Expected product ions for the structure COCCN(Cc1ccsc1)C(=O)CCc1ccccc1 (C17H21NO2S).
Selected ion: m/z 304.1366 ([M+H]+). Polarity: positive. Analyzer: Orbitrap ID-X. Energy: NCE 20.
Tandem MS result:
big peaks (over 30%): 97.0100
mid-size peaks (5 to 30%): 76.0750 [C3H10NO+], 272.1104 [C16H18NOS+]
small peaks (up to 5%): 88.0750, 172.0785 [C8H14NOS+], 176.1066 [C11H14NO+], 304.1367 [C17H22NO2S+]
